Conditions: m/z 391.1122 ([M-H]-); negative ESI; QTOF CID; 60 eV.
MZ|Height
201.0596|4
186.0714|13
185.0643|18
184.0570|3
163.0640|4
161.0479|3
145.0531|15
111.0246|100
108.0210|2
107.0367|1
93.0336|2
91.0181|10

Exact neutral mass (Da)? 392.1206
Formula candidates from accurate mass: C15H30Cl2O5S (+1.0 ppm), C10H20F3N6O5P (+2.5 ppm), C19H21FN2O4S (-2.9 ppm), C16H23Cl2FN4O2 (+3.2 ppm), C13H21ClN6O6 (-4.2 ppm); 160 CHNOPSFCl formulas within 10 ppm
Predicted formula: C19H21FN2O4S
Q: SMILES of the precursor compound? C(=O)(Nc1ccc(S(=O)(=O)NCC2CC2)cc1)C(C)Oc1cccc(F)c1
Which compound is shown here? N-{4-[(cyclopropylmethyl)sulfamoyl]phenyl}-2-(3-fluorophenoxy)propanamide
